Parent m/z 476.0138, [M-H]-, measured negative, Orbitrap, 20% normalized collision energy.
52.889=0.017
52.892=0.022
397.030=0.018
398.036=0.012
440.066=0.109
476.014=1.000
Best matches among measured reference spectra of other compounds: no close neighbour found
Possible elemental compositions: C19H12ClN3O10 (-0.1 ppm), C21H6ClF6N5 (-1.1 ppm), C17H12Cl2F3N5O4 (-1.6 ppm), C17H11N5O10S (-3.3 ppm), C20H14Cl2FN5O2S (-3.9 ppm); 222 CHNOPSFCl formulas within 5 ppm
Anyone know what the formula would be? C20H14Cl2FN5O2S
Suggested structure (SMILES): CS(=O)(=O)Nc1cc(-c2ccc3ncnc(Nc4ccc(F)c(Cl)c4)c3c2)cnc1Cl
